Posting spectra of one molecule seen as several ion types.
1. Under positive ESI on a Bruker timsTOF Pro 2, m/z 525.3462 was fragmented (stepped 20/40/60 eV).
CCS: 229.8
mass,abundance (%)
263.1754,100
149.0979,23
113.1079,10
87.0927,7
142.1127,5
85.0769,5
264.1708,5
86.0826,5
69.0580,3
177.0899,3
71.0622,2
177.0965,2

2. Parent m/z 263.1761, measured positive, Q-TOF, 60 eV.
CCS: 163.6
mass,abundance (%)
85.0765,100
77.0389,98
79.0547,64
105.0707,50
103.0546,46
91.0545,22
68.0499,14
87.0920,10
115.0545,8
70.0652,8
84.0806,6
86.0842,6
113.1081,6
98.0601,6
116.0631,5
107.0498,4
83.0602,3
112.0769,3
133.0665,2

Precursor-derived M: 262.1695 from 525.3462 as [2M+H]+, 262.1688 from 263.1761 as [M+H]+.
1. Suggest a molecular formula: C15H22N2O2
2. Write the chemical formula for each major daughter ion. from the [2M+H]+ precursor, 149.0979 C10H13O+, 142.1127 C7H14N2O+, 113.1079 C6H13N2+, 87.0927 C4H11N2+, 85.0769 C4H9N2+
3. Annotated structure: Cc1ccc(OC(C)C(=O)N2CCNCC2)c(C)c1
4. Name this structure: 2-(2,4-dimethylphenoxy)-1-(piperazin-1-yl)propan-1-one
